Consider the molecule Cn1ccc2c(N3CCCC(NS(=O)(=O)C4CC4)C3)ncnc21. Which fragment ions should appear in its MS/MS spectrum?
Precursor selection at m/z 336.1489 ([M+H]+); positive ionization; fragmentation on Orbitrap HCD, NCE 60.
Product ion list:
(56.0494,6%) = C3H6N+
(132.0556,7%) = C7H6N3+
(149.0821,6%) = C7H9N4+
(161.0820,53%) = C8H9N4+
(173.0821,10%) = C9H9N4+
(175.0978,5%) = C9H11N4+
(187.0976,100%) = C10H11N4+
(215.1290,83%) = C12H15N4+
